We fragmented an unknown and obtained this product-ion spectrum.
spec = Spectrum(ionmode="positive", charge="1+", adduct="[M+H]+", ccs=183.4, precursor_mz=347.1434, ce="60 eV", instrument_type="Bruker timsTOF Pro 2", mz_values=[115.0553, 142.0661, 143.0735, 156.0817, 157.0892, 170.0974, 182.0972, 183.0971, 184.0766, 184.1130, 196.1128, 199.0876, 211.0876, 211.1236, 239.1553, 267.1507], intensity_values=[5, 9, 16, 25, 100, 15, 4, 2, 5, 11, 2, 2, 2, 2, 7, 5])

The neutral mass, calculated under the [M+H]+ assumption, is 347.1434 - 1.0073 = 346.1361 Da.
79 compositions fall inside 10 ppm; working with C18H22N2O3S (+2.9 ppm; RDBE 9).
The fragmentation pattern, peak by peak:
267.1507 C17H19N2O+, loss of CH4O2S
239.1553 C16H19N2+, loss of C2H4O3S
184.0766 C12H10NO+, loss of C6H13NO2S
143.0735 C10H9N+, loss of C8H14NO3S
142.0661 C10H8N+, loss of C8H15NO3S
Rough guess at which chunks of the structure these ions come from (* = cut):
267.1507 *CC1CCCCN1C(=O)c1ccc2nc(C)ccc2c1
143.0735 *c1ccc2nc(C)ccc2c1
142.0661 *c1ccc2nc(C)ccc2c1
Verdict: Cc1ccc2cc(C(=O)N3CCCCC3CS(C)(=O)=O)ccc2n1 (formula C18H22N2O3S).
